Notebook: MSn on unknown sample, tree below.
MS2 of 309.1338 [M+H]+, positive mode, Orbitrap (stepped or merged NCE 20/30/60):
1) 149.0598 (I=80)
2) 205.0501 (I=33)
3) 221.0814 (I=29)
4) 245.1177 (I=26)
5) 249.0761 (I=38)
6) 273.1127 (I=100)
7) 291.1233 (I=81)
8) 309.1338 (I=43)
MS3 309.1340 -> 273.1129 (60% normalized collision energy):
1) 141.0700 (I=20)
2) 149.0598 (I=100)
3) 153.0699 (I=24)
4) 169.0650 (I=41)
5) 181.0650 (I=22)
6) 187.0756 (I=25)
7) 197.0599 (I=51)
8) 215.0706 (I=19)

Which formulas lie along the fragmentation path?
C16H21O6+ -(H4O2)-> C16H17O4+
Formula: C16H20O6
Smiles: COc1cc(OC)c2c(=O)oc(CC(O)CC(C)O)cc2c1
